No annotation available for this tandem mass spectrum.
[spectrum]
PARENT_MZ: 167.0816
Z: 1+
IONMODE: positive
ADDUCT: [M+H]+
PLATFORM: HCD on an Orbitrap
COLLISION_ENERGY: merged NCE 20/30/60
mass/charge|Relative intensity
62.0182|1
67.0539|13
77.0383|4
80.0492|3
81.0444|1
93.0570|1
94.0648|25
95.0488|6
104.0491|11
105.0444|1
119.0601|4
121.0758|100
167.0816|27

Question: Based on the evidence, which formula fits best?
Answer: C8H10N2O2
Question: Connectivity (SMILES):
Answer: C1Cc2[nH]cnc2C(C(=O)O)C1
